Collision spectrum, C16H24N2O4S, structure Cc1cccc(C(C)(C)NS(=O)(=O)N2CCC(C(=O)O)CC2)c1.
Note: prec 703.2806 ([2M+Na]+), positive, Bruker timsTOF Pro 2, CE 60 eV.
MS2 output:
5-30%: 133.102 152.069
30-100%: 231.041
CCS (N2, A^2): 251.0
